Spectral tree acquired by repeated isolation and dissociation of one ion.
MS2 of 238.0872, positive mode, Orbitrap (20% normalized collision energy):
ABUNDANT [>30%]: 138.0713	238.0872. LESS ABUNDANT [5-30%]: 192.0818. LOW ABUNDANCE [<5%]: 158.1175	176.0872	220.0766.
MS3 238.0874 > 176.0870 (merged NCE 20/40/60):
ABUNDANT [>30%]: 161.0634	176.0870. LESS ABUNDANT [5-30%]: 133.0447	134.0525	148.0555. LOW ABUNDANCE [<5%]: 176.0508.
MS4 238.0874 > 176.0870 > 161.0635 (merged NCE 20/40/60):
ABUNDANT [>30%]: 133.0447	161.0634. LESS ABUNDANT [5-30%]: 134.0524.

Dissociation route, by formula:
C12H13FNO3+ -(CH2O3)-> C11H11FN+ -(CH3)-> C10H8FN+
Adduct: [M+H]+
Formula: C12H12FNO3
Smiles: Cc1ccc(N2CC(C(=O)O)CC2=O)cc1F
